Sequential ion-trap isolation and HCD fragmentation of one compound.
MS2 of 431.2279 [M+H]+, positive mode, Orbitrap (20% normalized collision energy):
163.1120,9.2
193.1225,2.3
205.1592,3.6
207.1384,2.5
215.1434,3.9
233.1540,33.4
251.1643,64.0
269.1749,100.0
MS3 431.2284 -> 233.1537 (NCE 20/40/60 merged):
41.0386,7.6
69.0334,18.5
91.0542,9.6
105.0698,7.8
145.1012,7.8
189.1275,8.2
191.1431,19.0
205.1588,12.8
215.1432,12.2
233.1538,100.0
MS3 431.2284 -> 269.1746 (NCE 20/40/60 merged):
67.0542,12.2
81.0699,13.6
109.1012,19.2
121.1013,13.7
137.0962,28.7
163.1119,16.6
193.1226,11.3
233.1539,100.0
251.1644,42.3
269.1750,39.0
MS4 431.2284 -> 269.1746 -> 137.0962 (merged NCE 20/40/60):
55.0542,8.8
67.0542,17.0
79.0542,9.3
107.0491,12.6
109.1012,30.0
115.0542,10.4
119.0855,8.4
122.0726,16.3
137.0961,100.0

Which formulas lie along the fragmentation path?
C21H35O9+ -(C6H14O7)-> C15H21O2+
C21H35O9+ -(C6H10O5)-> C15H25O4+ -(C6H12O3)-> C9H13O+
1. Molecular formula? C21H34O9
2. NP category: Terpenoids; Sesquiterpenoids
3. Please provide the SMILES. CC1=C2CC(O)(C(C)(C)O)C(OC3OC(CO)C(O)C(O)C3O)CC(C)C2CC1=O
